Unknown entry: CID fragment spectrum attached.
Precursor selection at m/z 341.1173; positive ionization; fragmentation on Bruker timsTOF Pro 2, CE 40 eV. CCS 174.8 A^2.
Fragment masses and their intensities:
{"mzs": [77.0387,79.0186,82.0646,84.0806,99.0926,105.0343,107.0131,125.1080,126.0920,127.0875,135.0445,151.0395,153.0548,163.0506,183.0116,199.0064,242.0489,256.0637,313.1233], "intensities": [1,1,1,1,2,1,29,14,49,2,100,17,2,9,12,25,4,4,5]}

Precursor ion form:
[M+H]+
Monoisotopic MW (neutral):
340.1093
PRECURSOR_FORMULA:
C15H21N2O5S+
Which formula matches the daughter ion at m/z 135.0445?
C8H7O2+
Give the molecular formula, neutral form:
C15H20N2O5S
Putative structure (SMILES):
CN1CCN(S(=O)(=O)c2ccc3c(c2)OCCO3)C(C)(C)C1=O
